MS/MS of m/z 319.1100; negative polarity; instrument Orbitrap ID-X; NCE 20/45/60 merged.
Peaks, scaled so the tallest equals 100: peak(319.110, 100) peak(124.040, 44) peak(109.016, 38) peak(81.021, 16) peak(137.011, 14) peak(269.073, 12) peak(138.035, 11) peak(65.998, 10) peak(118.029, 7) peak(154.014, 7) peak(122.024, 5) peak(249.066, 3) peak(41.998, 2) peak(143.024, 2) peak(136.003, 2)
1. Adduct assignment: [M-H]-
2. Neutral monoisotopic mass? 320.1172
3. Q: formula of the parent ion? C16H16FN2O4-
4. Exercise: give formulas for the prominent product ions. 124.040 C6H6NO2-, 109.016 C5H3NO2-, 81.021 C4H3NO-
5. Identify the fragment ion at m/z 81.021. C4H3NO-
6. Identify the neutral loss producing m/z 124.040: C10H10FNO2
7. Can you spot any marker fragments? 41.998 = cyanate
8. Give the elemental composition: C16H17FN2O4
9. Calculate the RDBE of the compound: 9
10. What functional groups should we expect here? amide, methoxy, benzene ring, pyridine, aryl fluoride
11. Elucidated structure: COc1ccc(C(C)NC(=O)c2c[nH]c(=O)cc2OC)cc1F
